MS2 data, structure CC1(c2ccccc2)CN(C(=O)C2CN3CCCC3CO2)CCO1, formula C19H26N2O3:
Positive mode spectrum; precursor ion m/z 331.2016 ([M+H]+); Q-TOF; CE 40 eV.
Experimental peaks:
126.092 100
96.081 50
98.097 18
331.202 14
178.123 10
216.139 4
160.112 3
